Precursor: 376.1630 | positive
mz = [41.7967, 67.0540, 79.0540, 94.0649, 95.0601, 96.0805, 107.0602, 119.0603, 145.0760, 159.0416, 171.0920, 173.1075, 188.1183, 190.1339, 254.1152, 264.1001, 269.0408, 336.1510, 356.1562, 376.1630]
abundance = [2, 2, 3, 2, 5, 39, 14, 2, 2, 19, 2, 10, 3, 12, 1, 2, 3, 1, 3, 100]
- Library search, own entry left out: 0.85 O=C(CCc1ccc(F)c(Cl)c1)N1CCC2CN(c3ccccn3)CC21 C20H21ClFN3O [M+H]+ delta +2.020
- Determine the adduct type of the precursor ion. [M+H]+
- Possible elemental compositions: C20H20F3N3O (-0.3 ppm), C11H27Cl2N7O3 (+1.3 ppm), C15H26FN5OS2 (-1.5 ppm), C16H27FN3O2PS (+3.1 ppm), C16H22N7O2P (-4.1 ppm); 39 CHNOPSFCl formulas within 5 ppm
- From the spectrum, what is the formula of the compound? C20H20F3N3O
- What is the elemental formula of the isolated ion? C20H21F3N3O+
- Major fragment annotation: 190.1339 C11H16N3+; 173.1075 C11H13N2+; 159.0416 C8H6F3+; 107.0602 C6H7N2+; 96.0805 C6H10N+
- Top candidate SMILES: O=C(Cc1cccc(C(F)(F)F)c1)N1CCC2CN(c3ccccn3)CC21
- Instrument: Orbitrap ID-X
- CE: NCE 20/45/60 merged
